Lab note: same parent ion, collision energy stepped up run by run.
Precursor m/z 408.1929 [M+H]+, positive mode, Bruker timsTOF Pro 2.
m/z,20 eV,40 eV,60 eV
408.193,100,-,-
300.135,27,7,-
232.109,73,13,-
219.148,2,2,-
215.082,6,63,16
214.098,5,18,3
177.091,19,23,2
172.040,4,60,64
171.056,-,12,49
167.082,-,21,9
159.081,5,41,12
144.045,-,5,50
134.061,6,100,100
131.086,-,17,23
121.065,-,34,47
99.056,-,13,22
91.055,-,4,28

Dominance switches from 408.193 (C23H26N3O4+) to 134.061 (C8H8NO+) across the collision energy range.
Q: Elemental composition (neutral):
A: C23H25N3O4
Q: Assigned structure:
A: c1ccc2nc(CC3C(=O)NCCN3C(=O)CCCOc3ccccc3C)oc2c1
